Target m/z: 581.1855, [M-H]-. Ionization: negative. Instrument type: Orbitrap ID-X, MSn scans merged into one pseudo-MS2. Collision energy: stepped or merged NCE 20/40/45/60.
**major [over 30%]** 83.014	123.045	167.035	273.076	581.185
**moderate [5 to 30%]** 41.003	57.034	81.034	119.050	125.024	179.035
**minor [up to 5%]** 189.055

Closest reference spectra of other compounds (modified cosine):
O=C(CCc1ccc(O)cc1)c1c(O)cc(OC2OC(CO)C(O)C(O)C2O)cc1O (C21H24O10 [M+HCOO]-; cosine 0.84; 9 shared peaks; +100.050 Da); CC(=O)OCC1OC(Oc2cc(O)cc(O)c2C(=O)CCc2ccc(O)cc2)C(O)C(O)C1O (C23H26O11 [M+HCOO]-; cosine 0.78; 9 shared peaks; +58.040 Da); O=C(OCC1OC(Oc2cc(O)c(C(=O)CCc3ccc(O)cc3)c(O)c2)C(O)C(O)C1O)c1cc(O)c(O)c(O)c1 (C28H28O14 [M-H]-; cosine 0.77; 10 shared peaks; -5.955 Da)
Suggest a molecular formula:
C27H34O14
Exercise: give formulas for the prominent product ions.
273.076 C15H13O5-; 179.035 C9H7O4-; 167.035 C8H7O4-; 125.024 C6H5O3-; 123.045 C7H7O2-; 119.050 C8H7O-; 83.014 C4H3O2-; 81.034 C5H5O-
What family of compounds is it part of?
Flavonoid glycosides
What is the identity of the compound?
naringin dihydrochalcone
Tentative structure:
CC1OC(OC2C(Oc3cc(O)c(C(=O)CCc4ccc(O)cc4)c(O)c3)OC(CO)C(O)C2O)C(O)C(O)C1O
